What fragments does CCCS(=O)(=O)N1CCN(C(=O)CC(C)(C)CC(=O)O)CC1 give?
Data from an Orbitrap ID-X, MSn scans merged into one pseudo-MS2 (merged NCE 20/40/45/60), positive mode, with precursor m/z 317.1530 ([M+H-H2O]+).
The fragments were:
44.0495; 26 (C2H6N+)
83.0487; 31 (C5H7O+)
85.0759; 45 (C4H9N2+)
86.0836; 32 (C4H10N2+)
193.1004; 100 (C7H17N2O2S+)
247.0880; 29
289.1582; 37 (C13H25N2O3S+)
317.1525; 91 (C14H25N2O4S+)
